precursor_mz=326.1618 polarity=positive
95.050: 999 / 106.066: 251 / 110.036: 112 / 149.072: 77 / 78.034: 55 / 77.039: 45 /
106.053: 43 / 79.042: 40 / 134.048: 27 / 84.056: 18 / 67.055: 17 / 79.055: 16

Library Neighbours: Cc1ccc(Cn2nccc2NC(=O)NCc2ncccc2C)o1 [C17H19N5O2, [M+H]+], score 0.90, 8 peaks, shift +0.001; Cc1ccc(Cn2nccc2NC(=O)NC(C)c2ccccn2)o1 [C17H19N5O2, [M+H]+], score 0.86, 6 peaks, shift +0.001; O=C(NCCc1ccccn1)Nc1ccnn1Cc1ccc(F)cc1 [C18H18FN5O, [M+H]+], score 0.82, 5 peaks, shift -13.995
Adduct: [M+H]+
Formula: C17H19N5O2
Groups: urea; pyridine; furan; pyrazole
Smiles: n1ccc(NC(=O)NC(C)c2cccnc2)n1Cc1ccc(C)o1
Name: 3-{1-[(5-methylfuran-2-yl)methyl]-1H-pyrazol-5-yl}-1-[1-(pyridin-3-yl)ethyl]urea
Instrument: Bruker timsTOF Pro 2
Collision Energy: 60 eV
Ccs: 181.2
